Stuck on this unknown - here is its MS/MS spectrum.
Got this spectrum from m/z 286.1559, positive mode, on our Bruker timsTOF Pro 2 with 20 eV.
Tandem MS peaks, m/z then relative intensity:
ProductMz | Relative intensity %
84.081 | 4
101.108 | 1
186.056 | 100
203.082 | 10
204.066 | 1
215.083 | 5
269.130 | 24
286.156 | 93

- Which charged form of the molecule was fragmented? [M+H]+
- What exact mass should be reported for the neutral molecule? 285.1477
- Best-matching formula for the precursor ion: C16H20N3O2+
- Interpret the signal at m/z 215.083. C12H11N2O2+
- Molecular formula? C16H19N3O2
- What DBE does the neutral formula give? 9
- Elucidated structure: Cc1c(C(=O)N2CCC(N)CC2)c(O)nc2ccccc12
